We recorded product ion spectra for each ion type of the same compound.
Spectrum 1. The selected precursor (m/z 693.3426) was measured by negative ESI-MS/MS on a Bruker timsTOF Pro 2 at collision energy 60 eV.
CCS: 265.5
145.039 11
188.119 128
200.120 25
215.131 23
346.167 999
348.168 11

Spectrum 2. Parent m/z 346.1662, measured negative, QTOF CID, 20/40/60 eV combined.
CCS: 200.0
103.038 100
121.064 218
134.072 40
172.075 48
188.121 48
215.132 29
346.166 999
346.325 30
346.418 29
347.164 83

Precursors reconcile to 347.1749 from 693.3426 as [2M-H]-, 347.1735 from 346.1662 as [M-H]-.
Molecular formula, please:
C20H21N5O
Give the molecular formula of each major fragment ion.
from the [M-H]- precursor, 188.121 C11H14N3-; 134.072 C7H8N3-; 121.064 C8H9O-
Candidate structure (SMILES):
N#Cc1ccc(C(=O)N2CC(c3nc(C4CC4)n[nH]3)C(C3CC3)C2)cc1
